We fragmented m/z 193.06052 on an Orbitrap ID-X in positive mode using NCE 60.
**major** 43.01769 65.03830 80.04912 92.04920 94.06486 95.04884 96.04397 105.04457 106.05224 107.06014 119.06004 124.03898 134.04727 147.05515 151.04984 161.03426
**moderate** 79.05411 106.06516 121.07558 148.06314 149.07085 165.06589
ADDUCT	[M+H]+
NEUTRAL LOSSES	CH2O2 (formic acid (or H2O + CO)) to 147.05515
FORMULA	C9H8N2O3
SMILES	Cn1c(=O)[nH]c2ccc(C(=O)O)cc21
